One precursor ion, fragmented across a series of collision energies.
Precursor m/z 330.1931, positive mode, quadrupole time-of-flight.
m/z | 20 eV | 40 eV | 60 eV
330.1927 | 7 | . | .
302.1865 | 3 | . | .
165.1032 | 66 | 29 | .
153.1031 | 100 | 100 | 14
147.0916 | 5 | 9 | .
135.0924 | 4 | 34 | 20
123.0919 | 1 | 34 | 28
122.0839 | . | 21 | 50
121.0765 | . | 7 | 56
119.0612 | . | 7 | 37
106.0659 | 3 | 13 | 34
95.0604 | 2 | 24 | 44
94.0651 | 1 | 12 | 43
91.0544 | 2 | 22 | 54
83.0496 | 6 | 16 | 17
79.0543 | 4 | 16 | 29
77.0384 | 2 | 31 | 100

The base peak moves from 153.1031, C8H13N2O+, at the lowest energy to 77.0384, C6H5+, at the highest.
1. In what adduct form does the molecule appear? [M+H]+
2. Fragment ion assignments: 165.1032 C9H13N2O+, 153.1031 C8H13N2O+, 135.0924 C8H11N2+, 123.0919 C7H11N2+, 122.0839 C7H10N2+, 121.0765 C7H9N2+, 119.0612 C7H7N2+, 106.0659 C7H8N+
3. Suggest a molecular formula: C17H23N5O2
4. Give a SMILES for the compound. C#CCCC1(CCC(=O)NCC2CCOC2c2ccnn2C)N=N1
5. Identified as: 3-[3-(but-3-yn-1-yl)-3H-diazirin-3-yl]-N-{[(2R,3S)-2-(1-methyl-1H-pyrazol-5-yl)oxolan-3-yl]methyl}propanamide
